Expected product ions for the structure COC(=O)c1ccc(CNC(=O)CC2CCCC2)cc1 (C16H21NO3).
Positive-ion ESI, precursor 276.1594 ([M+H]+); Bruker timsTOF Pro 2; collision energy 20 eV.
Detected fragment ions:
83.086 3 C6H11+
111.081 6 C7H11O+
121.065 4 C8H9O+
149.060 100 C9H9O2+
244.134 13 C15H18NO2+
276.160 78 C16H22NO3+
